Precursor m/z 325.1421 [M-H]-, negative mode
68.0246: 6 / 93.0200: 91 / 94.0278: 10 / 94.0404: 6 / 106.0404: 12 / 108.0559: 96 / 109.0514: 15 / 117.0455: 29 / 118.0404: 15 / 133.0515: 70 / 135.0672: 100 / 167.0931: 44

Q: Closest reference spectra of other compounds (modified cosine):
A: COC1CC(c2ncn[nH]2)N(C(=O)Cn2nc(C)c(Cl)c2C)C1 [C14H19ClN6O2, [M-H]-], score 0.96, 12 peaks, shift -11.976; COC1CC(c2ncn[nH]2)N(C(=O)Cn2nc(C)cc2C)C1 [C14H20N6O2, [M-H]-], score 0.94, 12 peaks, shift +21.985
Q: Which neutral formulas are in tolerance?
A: C16H18N6O2 (+0.8 ppm), C17H27O2PS (+7.5 ppm), C16H20F6 (+7.5 ppm), C12H24ClFN4O3 (-8.3 ppm); 44 CHNOPSFCl formulas within 10 ppm
Q: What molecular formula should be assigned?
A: C16H18N6O2
Q: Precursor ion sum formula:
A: C16H17N6O2-
Q: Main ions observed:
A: 167.0931 C7H11N4O-; 135.0672 C6H7N4-; 133.0515 C6H5N4-; 118.0404 C6H4N3-; 117.0455 C7H5N2-; 109.0514 C4H5N4-; 108.0559 C5H6N3-; 93.0200 C3HN4-
Q: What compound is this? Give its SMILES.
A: COC1CC(c2ncn[nH]2)N(C(=O)Cn2ncc3ccccc32)C1
Q: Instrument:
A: Bruker timsTOF Pro 2
Q: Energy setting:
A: 60 eV
Q: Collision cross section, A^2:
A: 189.3
